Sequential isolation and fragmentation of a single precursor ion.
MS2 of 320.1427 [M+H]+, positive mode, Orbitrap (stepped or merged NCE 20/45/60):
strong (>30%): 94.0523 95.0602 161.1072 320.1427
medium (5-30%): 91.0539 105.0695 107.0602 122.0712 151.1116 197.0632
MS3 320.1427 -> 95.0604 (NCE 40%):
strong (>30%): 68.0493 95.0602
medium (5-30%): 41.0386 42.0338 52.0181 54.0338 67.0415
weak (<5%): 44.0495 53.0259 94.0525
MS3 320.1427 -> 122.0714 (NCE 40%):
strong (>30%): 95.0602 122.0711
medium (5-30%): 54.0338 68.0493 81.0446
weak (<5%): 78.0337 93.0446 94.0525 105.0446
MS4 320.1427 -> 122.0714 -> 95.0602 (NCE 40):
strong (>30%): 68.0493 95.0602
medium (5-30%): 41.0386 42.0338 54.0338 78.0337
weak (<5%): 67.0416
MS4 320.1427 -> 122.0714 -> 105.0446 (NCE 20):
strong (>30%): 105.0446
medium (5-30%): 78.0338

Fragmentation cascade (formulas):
C16H22N3O2S+ -(C11H15NO2S)-> C5H7N2+
C16H22N3O2S+ -(C10H14O2S)-> C6H8N3+ -(CHN)-> C5H7N2+
C16H22N3O2S+ -(C10H14O2S)-> C6H8N3+ -(H3N)-> C6H5N2+
What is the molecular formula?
C16H21N3O2S
Structure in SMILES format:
CC(C)(C)c1ccc(S(=O)(=O)N2CCc3nc[nH]c3C2)cc1
